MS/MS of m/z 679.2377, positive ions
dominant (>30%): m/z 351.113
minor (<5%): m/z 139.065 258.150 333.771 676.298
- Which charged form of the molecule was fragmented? [2M+Na]+
- What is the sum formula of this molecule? C18H20N2O2S
- Double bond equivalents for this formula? 10
- Instrument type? Bruker timsTOF Pro 2
- Energy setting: 60 eV
- CCS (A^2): 291.0
